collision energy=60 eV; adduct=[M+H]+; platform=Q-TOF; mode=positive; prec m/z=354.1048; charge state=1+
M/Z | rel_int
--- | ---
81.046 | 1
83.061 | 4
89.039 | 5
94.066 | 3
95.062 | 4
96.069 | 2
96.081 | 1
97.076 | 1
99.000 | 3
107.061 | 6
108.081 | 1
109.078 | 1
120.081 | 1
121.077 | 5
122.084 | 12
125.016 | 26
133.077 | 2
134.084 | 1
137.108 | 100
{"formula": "C16H20ClN3O2S", "smiles": "Cc1ccc(S(=O)(=O)N2CC(C)(C)C2c2nccn2C)cc1Cl"}
